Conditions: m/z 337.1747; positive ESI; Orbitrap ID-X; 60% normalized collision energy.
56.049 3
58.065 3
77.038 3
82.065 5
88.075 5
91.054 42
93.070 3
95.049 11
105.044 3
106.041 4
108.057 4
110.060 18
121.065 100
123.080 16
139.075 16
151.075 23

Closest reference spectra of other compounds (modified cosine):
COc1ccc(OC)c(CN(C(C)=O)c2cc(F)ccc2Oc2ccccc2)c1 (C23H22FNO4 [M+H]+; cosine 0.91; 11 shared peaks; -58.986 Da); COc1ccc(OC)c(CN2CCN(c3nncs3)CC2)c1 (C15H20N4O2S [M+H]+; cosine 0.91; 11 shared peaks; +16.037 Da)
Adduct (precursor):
[M+H]+
Formulas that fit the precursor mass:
C18H25FN2OS (+0.8 ppm), C20H29ClS (-1.3 ppm), C17H24N2O5 (-3.3 ppm), C23H22F2 (-4.6 ppm), C13H20N8O3 (+4.7 ppm); 19 CHNOPSFCl formulas within 5 ppm
What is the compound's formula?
C17H24N2O5
Ring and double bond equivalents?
7
Structure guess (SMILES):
COCCN1CC(C(=O)NCc2cc(OC)ccc2OC)CC1=O
Molecule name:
N-(2,5-DIMETHOXYBENZYL)-1-(2-METHOXYETHYL)-5-OXO-3-PYRROLIDINECARBOXAMIDE
